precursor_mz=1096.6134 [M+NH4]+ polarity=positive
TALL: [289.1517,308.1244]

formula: C51H82N8O17
class: Amino acids, peptides, and analogues
name: Pneumocandin A0
smiles: CCC(C)CC(C)CCCCCCCCC(=O)NC1CC(O)C(O)NC(=O)C2C(O)C(C)CN2C(=O)C(C(O)CC(N)=O)NC(=O)C(C(O)C(O)c2ccc(O)cc2)NC(=O)C2CC(O)CN2C(=O)C(C(C)O)NC1=O
reported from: Glarea lozoyensis
instrument: Orbitrap ID-X
collision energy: NCE 20
